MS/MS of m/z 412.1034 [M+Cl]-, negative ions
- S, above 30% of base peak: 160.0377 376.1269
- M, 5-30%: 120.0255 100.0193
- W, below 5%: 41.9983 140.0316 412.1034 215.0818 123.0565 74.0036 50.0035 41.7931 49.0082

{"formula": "C19H18F3N3O2", "smiles": "O=C(NCC1CC(=O)N(c2ccccc2)C1)Nc1ccccc1C(F)(F)F", "instrument": "Orbitrap ID-X, MSn scans merged into one pseudo-MS2", "collision_energy": "NCE 15/20/40/60 merged"}
